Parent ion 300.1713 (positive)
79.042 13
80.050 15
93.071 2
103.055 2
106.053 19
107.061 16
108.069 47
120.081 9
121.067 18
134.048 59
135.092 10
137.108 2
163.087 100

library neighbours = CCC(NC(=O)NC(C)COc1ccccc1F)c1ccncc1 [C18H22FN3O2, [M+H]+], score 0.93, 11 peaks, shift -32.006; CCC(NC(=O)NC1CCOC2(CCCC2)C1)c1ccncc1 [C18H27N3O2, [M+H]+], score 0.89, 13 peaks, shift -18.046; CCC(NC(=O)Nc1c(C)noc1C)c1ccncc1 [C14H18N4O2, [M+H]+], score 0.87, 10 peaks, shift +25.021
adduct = [M+H]+
candidate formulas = C10H21N9S (-0.1 ppm), C11H27Cl2N5 (-1.1 ppm), C17H21N3O2 (+2.2 ppm), C12H22ClN7 (+5.0 ppm); 22 CHNOPSFCl formulas within 10 ppm
formula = C17H21N3O2
fragments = 163.087 C9H11N2O+, 134.048 C7H6N2O+, 108.069 C6H8N2+
smiles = CCC(NC(=O)NCCc1ccc(O)cc1)c1ccncc1
instrument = Bruker timsTOF Pro 2
collision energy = 40 eV
ccs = 167.2
